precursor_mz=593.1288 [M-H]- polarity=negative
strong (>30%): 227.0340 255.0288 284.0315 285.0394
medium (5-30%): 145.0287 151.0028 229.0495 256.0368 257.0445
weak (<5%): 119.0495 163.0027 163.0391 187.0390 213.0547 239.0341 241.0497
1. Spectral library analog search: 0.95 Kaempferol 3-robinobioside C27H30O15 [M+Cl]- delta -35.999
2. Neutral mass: 594.1373
3. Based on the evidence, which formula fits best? C30H26O13
4. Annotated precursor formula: C30H25O13-
5. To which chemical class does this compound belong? Flavonoids / Flavonoid glycosides
6. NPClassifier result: Shikimates and Phenylpropanoids > Flavonoids
7. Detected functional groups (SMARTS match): ester, phenol, alcohol, glycoside, benzene ring
8. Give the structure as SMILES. O=C(C=Cc1ccc(O)cc1)OCC1OC(Oc2c(-c3ccc(O)cc3)oc3cc(O)cc(O)c3c2=O)C(O)C(O)C1O
9. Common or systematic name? Tiliroside
10. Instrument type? Orbitrap ID-X
11. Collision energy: NCE 60
